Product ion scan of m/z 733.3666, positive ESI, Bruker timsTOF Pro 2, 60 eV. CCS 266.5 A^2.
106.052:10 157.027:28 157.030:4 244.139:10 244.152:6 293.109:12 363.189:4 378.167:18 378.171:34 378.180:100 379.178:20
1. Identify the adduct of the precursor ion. [2M+Na]+
2. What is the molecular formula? C20H25N3O3
3. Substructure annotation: carboxylic acid; tertiary amine; benzene ring; pyrrolidine
4. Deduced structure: CC(C)c1noc(C23CCCC2CN(Cc2ccccc2C(=O)O)C3)n1
